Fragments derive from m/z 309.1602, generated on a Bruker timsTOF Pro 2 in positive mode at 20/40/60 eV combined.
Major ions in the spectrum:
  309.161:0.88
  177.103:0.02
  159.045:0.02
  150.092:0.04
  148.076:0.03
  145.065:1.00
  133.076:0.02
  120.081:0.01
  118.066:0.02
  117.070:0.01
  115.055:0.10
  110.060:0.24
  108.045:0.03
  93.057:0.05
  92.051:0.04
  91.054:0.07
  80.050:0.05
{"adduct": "[M+H]+", "formula": "C19H20N2O2", "smiles": "Cc1ccc2oc(CNC3CCOC3c3cccnc3)cc2c1"}
